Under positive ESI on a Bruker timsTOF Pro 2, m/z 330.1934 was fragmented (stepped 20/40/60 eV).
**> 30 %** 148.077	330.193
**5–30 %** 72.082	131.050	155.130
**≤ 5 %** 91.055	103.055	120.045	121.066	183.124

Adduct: [M+H]+
Neutral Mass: 329.1852
Precursor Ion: C17H24N5O2+
Fragments: 155.130 C7H15N4+, 148.077 C9H10NO+, 131.050 C9H7O+, 121.066 C8H9O+, 91.055 C7H7+, 72.082 C4H10N+
Diagnostic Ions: 91.055 = benzyl/tropylium
Formula: C17H23N5O2
Rdbe: 9
Groups: amide, secondary amine, tertiary amine, benzene ring, pyrazole
Smiles: CN(C)CCn1ccc(NC(=O)C2NCCOc3ccccc32)n1
Name: N-{1-[2-(dimethylamino)ethyl]-1H-pyrazol-3-yl}-2,3,4,5-tetrahydro-1,4-benzoxazepine-5-carboxamide
